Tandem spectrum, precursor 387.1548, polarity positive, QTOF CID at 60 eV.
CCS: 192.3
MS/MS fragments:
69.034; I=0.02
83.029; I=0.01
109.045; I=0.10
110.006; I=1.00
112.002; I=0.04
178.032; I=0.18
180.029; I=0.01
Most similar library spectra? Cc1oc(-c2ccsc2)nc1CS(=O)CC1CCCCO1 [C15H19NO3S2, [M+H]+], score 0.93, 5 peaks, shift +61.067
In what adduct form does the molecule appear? [M+H]+
So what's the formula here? C21H23FN2O2S
Major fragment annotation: 178.032 C9H8NOS+, 109.045 C7H6F+
Substructure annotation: tertiary amine, benzene ring, thiophene, aryl fluoride
Please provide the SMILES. Cc1oc(-c2cccs2)nc1CN(Cc1ccc(F)cc1)C1CCOCC1
